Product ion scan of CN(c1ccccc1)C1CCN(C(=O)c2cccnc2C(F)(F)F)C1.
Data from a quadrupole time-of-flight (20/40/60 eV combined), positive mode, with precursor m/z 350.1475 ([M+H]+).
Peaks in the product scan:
174.0167 100 C7H3F3NO+
350.1483 85 C18H19F3N3O+
146.0215 73 C6H3F3N+
108.0812 20 C7H10N+
243.0744 20 C11H10F3N2O+
96.0248 15
93.0578 14 C6H7N+
132.0812 13 C9H10N+
223.0683 10 C11H9F2N2O+
155.0609 8 C10H7N2+
183.0557 7 C11H7N2O+
106.0657 6 C7H8N+
